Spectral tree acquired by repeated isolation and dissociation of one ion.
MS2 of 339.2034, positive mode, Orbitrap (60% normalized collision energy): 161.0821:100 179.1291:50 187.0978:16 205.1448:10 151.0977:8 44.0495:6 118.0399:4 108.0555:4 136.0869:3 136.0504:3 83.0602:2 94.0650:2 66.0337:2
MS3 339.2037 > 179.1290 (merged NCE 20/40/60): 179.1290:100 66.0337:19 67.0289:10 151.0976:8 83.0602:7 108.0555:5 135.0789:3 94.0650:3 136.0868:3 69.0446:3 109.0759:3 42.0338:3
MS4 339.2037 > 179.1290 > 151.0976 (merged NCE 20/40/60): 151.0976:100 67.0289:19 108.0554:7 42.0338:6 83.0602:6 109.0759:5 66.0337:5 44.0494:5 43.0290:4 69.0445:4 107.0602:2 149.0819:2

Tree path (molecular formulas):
C17H23N8+ -(C8H8N4)-> C9H15N4+ -(C2H4)-> C7H11N4+
Determine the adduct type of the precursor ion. [M+H]+
Assigned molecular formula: C17H22N8
Candidate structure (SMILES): c1nc(N2CCN(c3nc(C)cc(NCC)n3)CC2)c2cc[nH]c2n1
